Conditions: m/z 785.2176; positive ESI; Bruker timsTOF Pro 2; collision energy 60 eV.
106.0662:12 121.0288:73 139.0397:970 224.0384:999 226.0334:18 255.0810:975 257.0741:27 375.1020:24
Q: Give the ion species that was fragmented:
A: [2M+H]+
Q: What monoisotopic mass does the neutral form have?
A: 392.1042
Q: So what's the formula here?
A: C18H20N2O6S
Q: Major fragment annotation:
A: 224.0384 C10H10NO3S+, 139.0397 C7H7O3+, 121.0288 C7H5O2+
Q: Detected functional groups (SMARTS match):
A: carboxylic acid; amide; aniline nitrogen; sulfonamide; benzene ring; furan
Q: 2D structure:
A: Cc1oc(CN(C)C(=O)c2ccc(N3CCCS3(=O)=O)cc2)cc1C(=O)O
